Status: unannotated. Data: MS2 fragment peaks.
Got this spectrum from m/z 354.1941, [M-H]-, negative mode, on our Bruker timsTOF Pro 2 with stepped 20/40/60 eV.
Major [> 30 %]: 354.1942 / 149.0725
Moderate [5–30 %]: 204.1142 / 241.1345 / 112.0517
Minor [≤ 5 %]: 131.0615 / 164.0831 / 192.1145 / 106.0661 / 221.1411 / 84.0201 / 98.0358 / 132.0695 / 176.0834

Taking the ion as [M-H]-, the neutral mass is 354.1941 + 1.0073 = 355.2014 Da.
34 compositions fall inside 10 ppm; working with C19H25N5O2 (+1.6 ppm; RDBE 10).
Proposed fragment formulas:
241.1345 C15H17N2O-, loss of C4H7N3O
204.1142 C11H14N3O-, loss of C8H10N2O
149.0725 C8H9N2O-, loss of C11H15N3O
131.0615 C8H7N2-, loss of C11H17N3O2
112.0517 C4H6N3O-, loss of C15H18N2O
Q: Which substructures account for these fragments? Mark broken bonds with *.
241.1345 *C1C(C2CC2)CCN1C(=O)c1[nH]ccc1C1CC1
204.1142 *CCC(C1CC1)C(*)c1n[nH]c(=O)n1CC
149.0725 *N(*)C(=O)c1[nH]ccc1C1CC1
112.0517 *c1n[nH]c(=O)n1CC
Conclusion: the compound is CCn1c(C2C(C3CC3)CCN2C(=O)c2[nH]ccc2C2CC2)n[nH]c1=O, formula C19H25N5O2.
